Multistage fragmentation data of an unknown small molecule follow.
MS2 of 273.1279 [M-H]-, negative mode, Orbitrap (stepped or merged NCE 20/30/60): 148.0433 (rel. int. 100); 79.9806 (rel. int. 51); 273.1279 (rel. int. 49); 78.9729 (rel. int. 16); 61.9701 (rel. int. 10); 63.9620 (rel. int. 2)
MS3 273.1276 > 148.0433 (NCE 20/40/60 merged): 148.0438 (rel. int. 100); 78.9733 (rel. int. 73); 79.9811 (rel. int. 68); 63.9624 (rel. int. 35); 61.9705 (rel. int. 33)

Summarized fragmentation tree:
C12H21N2O3S- -(C7H11NO)-> C5H10NO2S-
1. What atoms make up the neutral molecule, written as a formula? C12H22N2O3S
2. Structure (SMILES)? O=C(NCC1CCCC1)NS(=O)(=O)C1CCCC1
